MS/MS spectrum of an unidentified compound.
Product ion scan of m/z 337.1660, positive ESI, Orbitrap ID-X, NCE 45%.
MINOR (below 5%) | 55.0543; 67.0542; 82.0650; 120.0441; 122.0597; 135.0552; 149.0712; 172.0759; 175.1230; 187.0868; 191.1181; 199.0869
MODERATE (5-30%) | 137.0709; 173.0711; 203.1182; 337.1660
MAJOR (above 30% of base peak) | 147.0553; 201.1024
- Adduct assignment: [M+H]+
- Neutral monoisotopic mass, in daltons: 336.1586
- Calculated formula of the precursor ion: C19H21N4O2+
- Which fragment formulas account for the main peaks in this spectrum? 203.1182 C12H15N2O+; 201.1024 C12H13N2O+; 199.0869 C12H11N2O+; 191.1181 C11H15N2O+; 173.0711 C10H9N2O+; 147.0553 C8H7N2O+; 137.0709 C7H9N2O+; 67.0542 C5H7+
- MolecularFormula: C19H20N4O2
- DBE: 12
- Identify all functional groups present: benzene ring; pyrrolidine
- Structure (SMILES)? n1nc(OCC2CCN(c3nc4ccccc4o3)C2)ccc1C1CC1
